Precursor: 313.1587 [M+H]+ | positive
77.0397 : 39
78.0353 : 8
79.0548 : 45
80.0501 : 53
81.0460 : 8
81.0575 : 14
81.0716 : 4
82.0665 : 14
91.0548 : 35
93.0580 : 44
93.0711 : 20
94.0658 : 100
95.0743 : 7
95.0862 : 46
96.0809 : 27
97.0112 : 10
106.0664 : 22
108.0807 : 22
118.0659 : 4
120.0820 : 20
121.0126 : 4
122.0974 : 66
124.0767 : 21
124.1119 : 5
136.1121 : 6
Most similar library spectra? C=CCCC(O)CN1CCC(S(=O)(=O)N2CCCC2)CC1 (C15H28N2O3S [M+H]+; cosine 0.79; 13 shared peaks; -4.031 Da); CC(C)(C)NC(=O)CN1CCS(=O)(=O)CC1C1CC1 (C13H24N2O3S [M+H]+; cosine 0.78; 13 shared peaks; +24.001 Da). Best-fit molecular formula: C15H24N2O3S. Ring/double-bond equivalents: 5. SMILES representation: CC(C)(CC#N)CS(=O)(=O)N1CC2(CCC2)C2COCC21. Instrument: Bruker timsTOF Pro 2. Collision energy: 60 eV. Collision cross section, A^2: 165.9.
